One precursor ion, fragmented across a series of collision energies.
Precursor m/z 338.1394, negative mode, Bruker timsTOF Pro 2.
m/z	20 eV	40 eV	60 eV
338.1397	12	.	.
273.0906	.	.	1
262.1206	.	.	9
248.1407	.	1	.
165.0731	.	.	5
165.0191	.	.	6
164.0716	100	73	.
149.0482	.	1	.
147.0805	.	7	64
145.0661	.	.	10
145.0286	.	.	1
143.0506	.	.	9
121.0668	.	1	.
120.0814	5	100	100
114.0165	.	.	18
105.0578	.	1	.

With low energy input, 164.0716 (C9H10NO2-) is the prominent product ion; with high energy input, 120.0814 (C8H10N-) is.
ADDUCT	[M-H]-
FRAGMENTS	164.0716 C9H10NO2-; 147.0805 C10H11O-; 145.0661 C10H9O-; 120.0814 C8H10N-
FORMULA	C20H21NO4
SMILES	Cc1cc2c(cc1C)C(C(=O)Nc1cc(C(=O)O)c(C)cc1C)CO2
